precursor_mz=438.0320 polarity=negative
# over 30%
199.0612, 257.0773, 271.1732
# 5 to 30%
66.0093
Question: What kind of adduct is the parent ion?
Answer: [M-H]-
Question: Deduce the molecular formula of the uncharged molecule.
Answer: C18H14BrN7O2
Question: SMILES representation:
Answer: COc1ccccc1Nc1nc2nonc2nc1NN=Cc1ccc(Br)cc1
Question: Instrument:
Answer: Orbitrap ID-X
Question: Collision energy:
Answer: NCE 30
